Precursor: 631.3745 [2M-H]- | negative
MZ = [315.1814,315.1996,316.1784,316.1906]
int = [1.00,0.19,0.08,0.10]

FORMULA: C17H24N4O2
FRAGMENTS: 315.1814 C17H23N4O2-
RDBE: 8
INSTRUMENT: Bruker timsTOF Pro 2
COLLISION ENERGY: 20 eV
CCS: 243.1
